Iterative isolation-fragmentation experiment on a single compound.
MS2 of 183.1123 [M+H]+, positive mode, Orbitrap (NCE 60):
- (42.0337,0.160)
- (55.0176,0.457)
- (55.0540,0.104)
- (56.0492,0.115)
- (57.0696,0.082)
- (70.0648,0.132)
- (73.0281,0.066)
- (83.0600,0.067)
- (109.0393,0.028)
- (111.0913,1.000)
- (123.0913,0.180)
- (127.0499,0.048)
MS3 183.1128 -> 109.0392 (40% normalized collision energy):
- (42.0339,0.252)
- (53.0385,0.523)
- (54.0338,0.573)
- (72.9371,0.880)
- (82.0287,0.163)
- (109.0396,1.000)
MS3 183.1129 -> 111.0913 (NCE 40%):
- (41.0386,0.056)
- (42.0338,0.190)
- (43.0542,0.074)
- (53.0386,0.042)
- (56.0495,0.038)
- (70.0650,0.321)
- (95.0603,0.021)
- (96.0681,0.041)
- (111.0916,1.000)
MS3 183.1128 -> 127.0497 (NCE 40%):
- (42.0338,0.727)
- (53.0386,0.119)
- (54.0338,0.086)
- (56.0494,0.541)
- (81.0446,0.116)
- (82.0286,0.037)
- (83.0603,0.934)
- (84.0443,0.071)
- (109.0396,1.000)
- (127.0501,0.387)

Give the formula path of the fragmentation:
C9H15N2O2+ -(C3H4O2)-> C6H11N2+
C9H15N2O2+ -(C4H8)-> C5H7N2O2+
Formula	C9H14N2O2
Smiles	Cc1nn(CCC(=O)O)c(C)c1C
